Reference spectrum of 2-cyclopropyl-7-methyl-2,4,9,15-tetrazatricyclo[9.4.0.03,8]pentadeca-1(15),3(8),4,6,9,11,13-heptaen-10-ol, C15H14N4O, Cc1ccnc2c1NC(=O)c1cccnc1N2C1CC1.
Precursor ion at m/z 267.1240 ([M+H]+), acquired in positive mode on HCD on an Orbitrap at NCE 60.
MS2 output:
| m/z | rel. int. |
|---|---|
| 80.049 | 100 |
| 226.085 | 90 |
| 198.090 | 71 |
| 227.093 | 66 |
| 107.060 | 62 |
| 184.087 | 50 |
| 197.082 | 37 |
| 53.038 | 28 |
| 225.078 | 23 |
| 182.071 | 19 |
| 161.071 | 16 |
| 251.093 | 15 |
| 198.066 | 14 |
